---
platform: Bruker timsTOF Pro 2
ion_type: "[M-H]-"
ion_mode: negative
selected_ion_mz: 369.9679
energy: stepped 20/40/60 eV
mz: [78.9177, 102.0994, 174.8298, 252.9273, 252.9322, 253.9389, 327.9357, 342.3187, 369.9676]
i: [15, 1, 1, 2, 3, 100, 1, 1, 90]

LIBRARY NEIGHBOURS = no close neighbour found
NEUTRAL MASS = 370.9762
FORMULA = C13H14BrN3OS2
FRAGMENTS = 253.9389 C8H5BrN3S-; 78.9177 Br-
NAME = N-[4-(5-bromopyridin-2-yl)-1,3-thiazol-2-yl]-2-(methylsulfanyl)butanamide
SMILES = CCC(SC)C(=O)Nc1nc(-c2ccc(Br)cn2)cs1
